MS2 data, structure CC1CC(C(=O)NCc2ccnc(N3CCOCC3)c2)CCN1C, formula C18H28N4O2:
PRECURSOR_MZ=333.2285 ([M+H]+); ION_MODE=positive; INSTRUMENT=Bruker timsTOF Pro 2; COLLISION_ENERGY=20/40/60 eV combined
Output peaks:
333.2294:100[C18H29N4O2+] 302.1868:2[C17H24N3O2+] 177.1032:8[C10H13N2O+] 140.1073:60[C8H14NO+] 134.0843:2[C8H10N2+] 133.0759:2[C8H9N2+] 132.0694:3[C8H8N2+] 112.1123:7[C7H14N+] 83.0859:3[C6H11+]
CCS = 189.7
